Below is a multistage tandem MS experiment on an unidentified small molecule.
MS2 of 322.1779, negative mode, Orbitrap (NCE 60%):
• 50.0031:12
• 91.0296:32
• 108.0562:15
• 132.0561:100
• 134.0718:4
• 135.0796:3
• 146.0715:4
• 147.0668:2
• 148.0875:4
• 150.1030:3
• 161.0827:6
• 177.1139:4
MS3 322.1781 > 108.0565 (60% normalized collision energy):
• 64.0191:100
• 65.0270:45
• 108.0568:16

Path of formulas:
C17H20N7- -(C12H14N4)-> C5H6N3-
ADDUCT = [M-H]-
FORMULA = C17H21N7
SMILES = Cc1nc(C2CN(C)CC23CN(c2ccc(C#N)c(C)n2)C3)n[nH]1
